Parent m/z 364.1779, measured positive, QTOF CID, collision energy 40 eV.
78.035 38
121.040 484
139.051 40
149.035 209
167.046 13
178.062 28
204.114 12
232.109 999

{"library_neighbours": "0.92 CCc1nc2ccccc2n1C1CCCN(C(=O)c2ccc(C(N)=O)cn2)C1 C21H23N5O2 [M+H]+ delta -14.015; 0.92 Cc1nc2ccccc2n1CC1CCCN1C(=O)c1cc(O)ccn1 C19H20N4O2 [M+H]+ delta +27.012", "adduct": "[M+H]+", "formula": "C20H21N5O2", "precursor_ion": "C20H22N5O2+", "fragments": "232.109 C12H14N3O2+, 149.035 C7H5N2O2+, 121.040 C6H5N2O+", "name": "6-{2-[(2-methyl-1H-1,3-benzodiazol-1-yl)methyl]pyrrolidine-1-carbonyl}pyridine-3-carboxamide", "smiles": "Cc1nc2ccccc2n1CC1CCCN1C(=O)c1ccc(C(N)=O)cn1"}
